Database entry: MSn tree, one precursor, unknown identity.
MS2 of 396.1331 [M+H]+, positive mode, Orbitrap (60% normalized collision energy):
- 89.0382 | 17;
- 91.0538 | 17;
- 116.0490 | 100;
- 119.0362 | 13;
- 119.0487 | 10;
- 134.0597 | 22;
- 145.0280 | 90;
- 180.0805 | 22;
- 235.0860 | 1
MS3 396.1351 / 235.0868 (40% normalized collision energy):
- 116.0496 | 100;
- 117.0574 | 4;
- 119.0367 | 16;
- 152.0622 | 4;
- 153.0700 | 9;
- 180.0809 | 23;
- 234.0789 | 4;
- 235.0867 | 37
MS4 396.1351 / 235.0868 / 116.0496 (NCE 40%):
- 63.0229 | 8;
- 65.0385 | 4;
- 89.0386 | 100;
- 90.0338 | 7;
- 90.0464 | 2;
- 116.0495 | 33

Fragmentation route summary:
C24H18N3O3+, minus C9H7NO2 gives C15H11N2O+, minus C7H5NO gives C8H6N+
Q: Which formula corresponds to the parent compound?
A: C24H17N3O3
Q: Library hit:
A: N'-[(E)-{4-[(2-cyanobenzyl)oxy]phenyl}methylidene]-1-benzofuran-2-carbohydrazide
Q: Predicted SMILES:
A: N#Cc1ccccc1COc1ccc(C=NNC(=O)c2cc3ccccc3o2)cc1
